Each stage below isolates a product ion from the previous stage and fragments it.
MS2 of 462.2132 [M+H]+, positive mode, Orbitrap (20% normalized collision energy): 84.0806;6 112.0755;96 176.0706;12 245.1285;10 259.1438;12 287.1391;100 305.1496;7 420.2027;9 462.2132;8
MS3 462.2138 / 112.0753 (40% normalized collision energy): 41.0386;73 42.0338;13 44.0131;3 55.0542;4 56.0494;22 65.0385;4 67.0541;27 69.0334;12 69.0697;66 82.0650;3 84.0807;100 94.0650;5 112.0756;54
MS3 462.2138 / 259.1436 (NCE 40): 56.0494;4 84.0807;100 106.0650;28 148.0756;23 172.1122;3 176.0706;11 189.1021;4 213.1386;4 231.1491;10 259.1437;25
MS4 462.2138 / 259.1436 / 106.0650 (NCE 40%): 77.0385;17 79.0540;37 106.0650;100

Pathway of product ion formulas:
C25H28N5O4+, minus C19H18N4O3 gives C6H10NO+
C25H28N5O4+, minus C10H9N3O2 gives C15H19N2O2+, minus C8H11NO2 gives C7H8N+
1. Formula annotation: C25H27N5O4
2. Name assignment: N-[4-(5-{1-[2-(4-ACETAMIDOPHENYL)ACETYL]PIPERIDIN-3-YL}-1,2,4-OXADIAZOL-3-YL)PHENYL]ACETAMIDE
3. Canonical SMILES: CC(=O)Nc1ccc(CC(=O)N2CCCC(c3nc(-c4ccc(NC(C)=O)cc4)no3)C2)cc1
